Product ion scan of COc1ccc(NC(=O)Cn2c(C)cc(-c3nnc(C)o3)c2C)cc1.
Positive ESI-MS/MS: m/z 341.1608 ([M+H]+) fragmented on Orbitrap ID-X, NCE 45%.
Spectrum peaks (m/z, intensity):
122.0598 [6] 134.0598 [3] 136.0755 [3] 147.0914 [7] 149.0707 [12] 190.0971 [27] 285.1230 [100] 341.1600 [6]
